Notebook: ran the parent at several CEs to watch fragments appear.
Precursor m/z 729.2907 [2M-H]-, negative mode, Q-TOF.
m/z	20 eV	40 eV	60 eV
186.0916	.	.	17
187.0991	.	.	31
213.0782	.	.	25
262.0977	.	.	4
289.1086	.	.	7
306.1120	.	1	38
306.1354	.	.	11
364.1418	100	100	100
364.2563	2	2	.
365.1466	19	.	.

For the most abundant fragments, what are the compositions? 364.1418 C19H18N5O3-, 213.0782 C11H9N4O-, 187.0991 C10H11N4-, 186.0916 C12H12NO-. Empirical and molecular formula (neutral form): C19H19N5O3. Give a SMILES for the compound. CCc1n[nH]c(-c2ccccc2NC(=O)c2ccc(OCC(N)=O)cc2)n1. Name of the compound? 4-(carbamoylmethoxy)-N-[2-(3-ethyl-1H-1,2,4-triazol-5-yl)phenyl]benzamide.
